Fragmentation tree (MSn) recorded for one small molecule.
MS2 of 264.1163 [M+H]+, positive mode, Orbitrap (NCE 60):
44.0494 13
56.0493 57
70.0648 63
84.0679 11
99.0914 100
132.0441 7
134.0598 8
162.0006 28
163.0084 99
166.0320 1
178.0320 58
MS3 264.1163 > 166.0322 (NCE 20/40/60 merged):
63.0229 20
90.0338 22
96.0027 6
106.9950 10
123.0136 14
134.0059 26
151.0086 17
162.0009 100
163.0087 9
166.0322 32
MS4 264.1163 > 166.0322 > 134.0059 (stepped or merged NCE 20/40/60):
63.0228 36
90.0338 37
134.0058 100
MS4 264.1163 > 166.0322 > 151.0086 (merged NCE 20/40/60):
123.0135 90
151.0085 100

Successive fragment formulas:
C13H18N3OS+ -(C5H10N2)-> C8H8NOS+ -(CH4O)-> C7H4NS+
C13H18N3OS+ -(C5H10N2)-> C8H8NOS+ -(CH3)-> C7H5NOS+
{"formula": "C13H17N3OS", "smiles": "COc1ccc2nc(CN3CCNCC3)sc2c1"}
